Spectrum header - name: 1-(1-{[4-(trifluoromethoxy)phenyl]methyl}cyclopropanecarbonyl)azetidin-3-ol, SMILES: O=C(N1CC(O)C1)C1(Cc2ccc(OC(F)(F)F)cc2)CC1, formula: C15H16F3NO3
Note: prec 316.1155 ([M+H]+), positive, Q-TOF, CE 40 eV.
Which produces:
100.040 <19>(C4H6NO2+) 103.055 <4> 109.045 <10> 110.061 <4> 127.055 <4> 128.063 <7>(C10H8+) 129.071 <16> 149.077 <5> 175.038 <100>(C8H6F3O+) 189.053 <6>(C9H8F3O+) 200.045 <4>(C10H7F3O+) 202.048 <5>(C9H7F3NO+) 215.069 <27>(C11H10F3O+) 244.095 <3>(C12H13F3NO+) 246.075 <8>(C11H11F3NO2+) 288.121 <12>(C14H17F3NO2+)
